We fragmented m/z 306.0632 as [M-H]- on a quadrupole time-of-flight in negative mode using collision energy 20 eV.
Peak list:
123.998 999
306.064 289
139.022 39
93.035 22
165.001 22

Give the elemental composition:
C15H17NO2S2
Exercise: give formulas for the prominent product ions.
139.022 C7H7OS-, 123.998 C6H4OS-
Substructures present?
amide; phenol; thioether; benzene ring; thiophene
What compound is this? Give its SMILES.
C(Sc1ccc(O)cc1)C(=O)NCc1ccc(CC)s1
